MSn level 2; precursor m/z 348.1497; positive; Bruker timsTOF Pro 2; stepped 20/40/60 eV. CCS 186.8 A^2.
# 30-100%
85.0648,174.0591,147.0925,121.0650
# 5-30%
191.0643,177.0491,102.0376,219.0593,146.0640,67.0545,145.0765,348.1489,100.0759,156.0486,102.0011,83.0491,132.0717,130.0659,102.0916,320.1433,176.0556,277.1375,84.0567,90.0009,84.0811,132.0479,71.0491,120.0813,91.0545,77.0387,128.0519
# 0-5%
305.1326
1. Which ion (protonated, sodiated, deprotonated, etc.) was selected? [M+H]+
2. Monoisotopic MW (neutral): 347.1416
3. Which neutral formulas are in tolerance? C17H27Cl2NO2 (+1.6 ppm), C16H21N5O2S (+2.4 ppm), C12H26FNO7S (+2.9 ppm), C18H19F2N3O2 (-6.1 ppm); 64 CHNOPSFCl formulas within 10 ppm
4. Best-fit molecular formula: C16H21N5O2S
5. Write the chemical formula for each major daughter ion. 174.0591 C7H12NO2S+; 156.0486 C7H10NOS+; 146.0640 C6H12NOS+; 102.0376 C4H8NS+; 102.0011 C3H4NOS+; 100.0759 C5H10NO+; 85.0648 C5H9O+; 67.0545 C5H7+
6. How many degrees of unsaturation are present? 9
7. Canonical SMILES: Cc1ccc(C)c(-n2nnnc2SCC(=O)NCC2CCCO2)c1
8. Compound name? 2-{[1-(2,5-dimethylphenyl)-1H-1,2,3,4-tetrazol-5-yl]sulfanyl}-N-[(oxolan-2-yl)methyl]acetamide
